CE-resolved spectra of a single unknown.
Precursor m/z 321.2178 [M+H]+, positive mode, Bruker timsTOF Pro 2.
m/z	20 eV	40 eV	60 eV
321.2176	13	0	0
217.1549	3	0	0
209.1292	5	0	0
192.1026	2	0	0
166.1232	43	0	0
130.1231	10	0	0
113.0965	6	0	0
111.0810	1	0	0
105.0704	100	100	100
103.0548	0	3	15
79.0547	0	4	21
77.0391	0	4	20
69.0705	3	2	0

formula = C18H28N2O3
name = 3-(2,6-dimethyloxan-4-yl)-1-(2-hydroxyethyl)-1-[(4-methylphenyl)methyl]urea
smiles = CC1CC(NC(=O)N(CCO)Cc2ccc(C)cc2)CC(C)O1
